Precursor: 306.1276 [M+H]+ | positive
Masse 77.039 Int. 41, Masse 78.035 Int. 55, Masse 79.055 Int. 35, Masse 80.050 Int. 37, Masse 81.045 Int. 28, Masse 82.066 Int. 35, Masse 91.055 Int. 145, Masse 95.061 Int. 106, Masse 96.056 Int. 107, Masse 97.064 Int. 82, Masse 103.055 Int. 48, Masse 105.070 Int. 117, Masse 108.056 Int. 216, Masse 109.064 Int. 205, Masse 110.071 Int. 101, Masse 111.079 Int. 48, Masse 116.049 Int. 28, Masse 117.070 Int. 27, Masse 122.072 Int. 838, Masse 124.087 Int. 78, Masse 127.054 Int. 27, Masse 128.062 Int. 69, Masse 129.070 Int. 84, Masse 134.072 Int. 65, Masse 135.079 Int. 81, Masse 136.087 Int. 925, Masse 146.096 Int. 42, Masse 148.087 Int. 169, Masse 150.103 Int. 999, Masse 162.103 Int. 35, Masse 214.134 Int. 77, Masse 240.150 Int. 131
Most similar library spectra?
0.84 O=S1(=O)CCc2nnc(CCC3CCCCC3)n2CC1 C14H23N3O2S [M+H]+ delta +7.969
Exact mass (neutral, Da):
305.1198
Chemical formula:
C15H19N3O2S
Can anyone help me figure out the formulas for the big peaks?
150.103 C8H12N3+; 148.087 C8H10N3+; 136.087 C7H10N3+; 122.072 C6H8N3+; 108.056 C5H6N3+
Structural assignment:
O=S1(=O)CCc2nnc(CCCc3ccccc3)n2CC1
Identified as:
3-(3-phenylpropyl)-5H,6H,8H,9H-7lambda6-[1,2,4]triazolo[4,3-d][1,4]thiazepine-7,7-dione
MS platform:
Bruker timsTOF Pro 2
CE:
60 eV
Collision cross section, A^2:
169.1
